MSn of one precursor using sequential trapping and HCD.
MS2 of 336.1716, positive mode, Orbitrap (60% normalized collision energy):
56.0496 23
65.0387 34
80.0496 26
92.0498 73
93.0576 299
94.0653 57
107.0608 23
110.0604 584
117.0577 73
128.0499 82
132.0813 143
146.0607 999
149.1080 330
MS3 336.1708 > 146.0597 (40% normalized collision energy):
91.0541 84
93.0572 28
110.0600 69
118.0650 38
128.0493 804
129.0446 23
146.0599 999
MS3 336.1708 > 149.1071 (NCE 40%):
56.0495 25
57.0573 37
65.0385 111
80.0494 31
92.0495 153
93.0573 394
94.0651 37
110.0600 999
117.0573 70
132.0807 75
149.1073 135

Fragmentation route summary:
C20H22N3O2+ -(C11H14N2O)-> C9H8NO+
C20H22N3O2+ -(C11H9NO2)-> C9H13N2+
ADDUCT	[M+H]+
FORMULA	C20H21N3O2
SMILES	O=C1CC(CC(=O)N(Cc2ccccn2)C2CC2)c2ccccc2N1
